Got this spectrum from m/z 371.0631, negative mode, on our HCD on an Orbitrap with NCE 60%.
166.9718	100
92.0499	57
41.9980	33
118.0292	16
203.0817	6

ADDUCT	[M-H]-
FORMULA	C19H17ClN2O2S
DIAGNOSTIC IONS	41.9980 = cyanate
NAME	3-chloro-N-{3-[(isopropylamino)carbonyl]phenyl}-1-benzothiophene-2-carboxamide
SMILES	CC(C)NC(=O)c1cccc(NC(=O)c2sc3ccccc3c2Cl)c1
